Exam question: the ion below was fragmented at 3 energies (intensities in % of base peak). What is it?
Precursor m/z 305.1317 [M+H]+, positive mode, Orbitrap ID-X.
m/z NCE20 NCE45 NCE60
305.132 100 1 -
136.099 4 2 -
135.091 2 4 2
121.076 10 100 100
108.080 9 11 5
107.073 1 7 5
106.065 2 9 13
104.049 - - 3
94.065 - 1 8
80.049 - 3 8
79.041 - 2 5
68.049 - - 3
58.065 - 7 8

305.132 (C16H21N2O2S+) dominates at low energy and 121.076 (C7H9N2+) at high energy.
{"fragments": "121.076 C7H9N2+, 108.080 C7H10N+, 106.065 C7H8N+", "formula": "C16H20N2O2S", "smiles": "S(=O)(=O)(c1cc(C)ccc1C)N(C)C(C)c1cccnc1"}
